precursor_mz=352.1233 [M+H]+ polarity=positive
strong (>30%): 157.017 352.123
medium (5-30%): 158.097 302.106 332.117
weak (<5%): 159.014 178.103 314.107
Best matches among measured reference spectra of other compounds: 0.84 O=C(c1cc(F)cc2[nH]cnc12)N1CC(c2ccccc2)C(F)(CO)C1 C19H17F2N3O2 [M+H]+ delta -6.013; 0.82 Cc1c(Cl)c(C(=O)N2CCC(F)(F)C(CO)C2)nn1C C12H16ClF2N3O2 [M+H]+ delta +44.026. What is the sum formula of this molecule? C17H19ClFN3O2. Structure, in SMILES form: Cc1c(Cl)c(C(=O)N2CC(c3ccccc3)C(F)(CO)C2)nn1C. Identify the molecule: [1-(4-chloro-1,5-dimethyl-1H-pyrazole-3-carbonyl)-3-fluoro-4-phenylpyrrolidin-3-yl]methanol. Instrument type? Bruker timsTOF Pro 2. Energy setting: 20 eV. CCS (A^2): 179.9.
